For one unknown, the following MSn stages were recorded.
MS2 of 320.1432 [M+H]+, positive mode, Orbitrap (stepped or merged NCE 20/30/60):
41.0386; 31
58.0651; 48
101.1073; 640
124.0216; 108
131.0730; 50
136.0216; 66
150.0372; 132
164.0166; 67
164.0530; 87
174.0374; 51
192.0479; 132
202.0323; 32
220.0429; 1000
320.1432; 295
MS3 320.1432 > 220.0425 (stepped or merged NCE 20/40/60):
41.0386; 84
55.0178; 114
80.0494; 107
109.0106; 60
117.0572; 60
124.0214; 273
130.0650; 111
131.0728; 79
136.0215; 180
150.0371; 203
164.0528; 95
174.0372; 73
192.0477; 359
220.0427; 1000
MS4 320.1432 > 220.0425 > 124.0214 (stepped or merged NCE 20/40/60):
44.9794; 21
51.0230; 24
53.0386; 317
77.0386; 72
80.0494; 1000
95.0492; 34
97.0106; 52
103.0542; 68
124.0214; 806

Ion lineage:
C16H22N3O2S+ -(C5H12N2)-> C11H10NO2S+ -(C5H4O2)-> C6H6NS+
- Best-fit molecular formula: C16H21N3O2S
- SMILES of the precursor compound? CN1CCN(C(=O)CC2CSc3ccccc3NC2=O)CC1
